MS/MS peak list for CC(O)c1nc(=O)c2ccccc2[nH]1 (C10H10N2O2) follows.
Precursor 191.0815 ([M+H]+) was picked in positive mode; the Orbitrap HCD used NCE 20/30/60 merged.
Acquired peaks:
| m/z | rel. int. |
|---|---|
| 54.034 | 13 |
| 55.018 | 2 |
| 65.038 | 7 |
| 92.049 | 16 |
| 95.049 | 3 |
| 120.044 | 6 |
| 130.040 | 3 |
| 130.065 | 6 |
| 132.044 | 3 |
| 155.060 | 6 |
| 173.071 | 100 |
| 191.082 | 32 |
